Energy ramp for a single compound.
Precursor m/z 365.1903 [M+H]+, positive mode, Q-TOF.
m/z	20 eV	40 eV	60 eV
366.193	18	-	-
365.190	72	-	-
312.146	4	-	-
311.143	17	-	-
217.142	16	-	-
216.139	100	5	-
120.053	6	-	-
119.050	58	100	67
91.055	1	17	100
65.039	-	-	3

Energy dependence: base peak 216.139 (C14H18NO+) at low CE -> 91.055 (C7H7+) at high CE.
FRAGMENTS: 311.143 C15H23N2O3S+, 216.139 C14H18NO+, 119.050 C8H7O+, 91.055 C7H7+
FORMULA: C19H28N2O3S
SMILES: Cc1cccc(C(=O)N2CCCC(N(C3CCC3)S(C)(=O)=O)CC2)c1
NAME: N-cyclobutyl-N-[1-(3-methylbenzoyl)azepan-4-yl]methanesulfonamide
